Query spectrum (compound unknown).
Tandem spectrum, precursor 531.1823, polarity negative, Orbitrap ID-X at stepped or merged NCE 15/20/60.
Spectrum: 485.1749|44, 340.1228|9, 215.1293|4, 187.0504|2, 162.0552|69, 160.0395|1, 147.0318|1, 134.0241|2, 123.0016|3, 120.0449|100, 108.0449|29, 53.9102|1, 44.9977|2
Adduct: [M+HCOO]-
Formula: C26H26N6O2S
Name: Olmutinib
Smiles: C=CC(=O)Nc1cccc(Oc2nc(Nc3ccc(N4CCN(C)CC4)cc3)nc3ccsc23)c1
